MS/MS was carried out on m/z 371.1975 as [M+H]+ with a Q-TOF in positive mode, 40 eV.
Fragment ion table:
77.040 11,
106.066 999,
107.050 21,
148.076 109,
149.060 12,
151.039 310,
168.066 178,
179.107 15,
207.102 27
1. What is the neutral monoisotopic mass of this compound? 370.1893
2. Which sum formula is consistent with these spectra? C21H26N2O4
3. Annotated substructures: amide; methoxy; benzene ring
4. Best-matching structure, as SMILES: COc1ccc(C(=O)NCc2ccc(NC(C)=O)cc2)c(OCC(C)C)c1
